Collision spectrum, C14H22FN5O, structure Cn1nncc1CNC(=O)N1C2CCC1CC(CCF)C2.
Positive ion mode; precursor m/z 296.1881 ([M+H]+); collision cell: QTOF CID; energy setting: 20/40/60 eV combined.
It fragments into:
m/z,I(rel) (%)
97.040,4
97.064,7
139.062,100
141.108,4
158.135,11
296.189,74
Ion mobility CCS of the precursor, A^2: 162.0
